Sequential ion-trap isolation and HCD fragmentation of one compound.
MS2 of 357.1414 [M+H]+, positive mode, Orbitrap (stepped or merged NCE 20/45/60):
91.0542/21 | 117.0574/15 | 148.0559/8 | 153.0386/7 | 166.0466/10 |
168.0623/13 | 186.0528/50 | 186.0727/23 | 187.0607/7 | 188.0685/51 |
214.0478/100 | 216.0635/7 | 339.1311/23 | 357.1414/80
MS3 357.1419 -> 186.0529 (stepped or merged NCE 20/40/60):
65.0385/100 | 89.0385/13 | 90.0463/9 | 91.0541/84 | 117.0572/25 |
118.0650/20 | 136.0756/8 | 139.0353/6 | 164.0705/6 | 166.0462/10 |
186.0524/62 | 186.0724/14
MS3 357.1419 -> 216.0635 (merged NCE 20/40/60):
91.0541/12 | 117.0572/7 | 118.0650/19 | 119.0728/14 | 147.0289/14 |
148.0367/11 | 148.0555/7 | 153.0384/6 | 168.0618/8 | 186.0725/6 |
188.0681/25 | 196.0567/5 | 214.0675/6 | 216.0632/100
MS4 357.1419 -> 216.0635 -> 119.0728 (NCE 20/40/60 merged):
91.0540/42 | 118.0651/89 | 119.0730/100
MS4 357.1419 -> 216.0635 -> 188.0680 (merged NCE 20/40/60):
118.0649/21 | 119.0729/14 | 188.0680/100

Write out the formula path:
C17H20F3N2O3+ -(C8H13NO3)-> C9H7F3N+
C17H20F3N2O3+ -(C7H11NO2)-> C10H9F3NO+ -(C2F3O)-> C8H9N+
C17H20F3N2O3+ -(C7H11NO2)-> C10H9F3NO+ -(CO)-> C9H9F3N+
Q: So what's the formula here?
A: C17H19F3N2O3
Q: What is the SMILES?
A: O=C(O)CC1CCCN(C(=O)c2cc(C3CC3)nc(C(F)(F)F)c2)C1
